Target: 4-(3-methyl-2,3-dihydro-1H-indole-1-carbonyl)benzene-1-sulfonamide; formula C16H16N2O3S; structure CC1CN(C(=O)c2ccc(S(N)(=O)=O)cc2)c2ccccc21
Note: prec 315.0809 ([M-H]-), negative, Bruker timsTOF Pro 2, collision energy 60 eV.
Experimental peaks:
strong (>30%): 130.066 [C9H8N-]
medium (5-30%): 116.051 [C8H6N-] 132.080 [C9H10N-]
weak (<5%): 155.004 [C6H5NO2S-]
